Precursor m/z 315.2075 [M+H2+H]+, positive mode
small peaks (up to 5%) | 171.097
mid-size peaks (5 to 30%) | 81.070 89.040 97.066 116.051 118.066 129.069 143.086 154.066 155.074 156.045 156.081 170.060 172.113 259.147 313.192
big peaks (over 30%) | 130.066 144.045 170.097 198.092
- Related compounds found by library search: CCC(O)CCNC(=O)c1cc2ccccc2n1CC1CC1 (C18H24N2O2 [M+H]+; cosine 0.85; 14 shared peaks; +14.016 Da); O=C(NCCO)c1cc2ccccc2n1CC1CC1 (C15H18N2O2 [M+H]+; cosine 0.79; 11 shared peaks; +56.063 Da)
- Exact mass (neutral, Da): 312.1838
- Based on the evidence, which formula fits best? C19H24N2O2
- Fragment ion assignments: 198.092 C13H12NO+, 170.097 C12H12N+, 144.045 C9H6NO+
- Assigned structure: c1cccc2c1cc(C(=O)NCCC1CCCO1)n2CC1CC1
- Instrument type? Bruker timsTOF Pro 2
- Energy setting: 20/40/60 eV combined
- CCS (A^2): 181.7
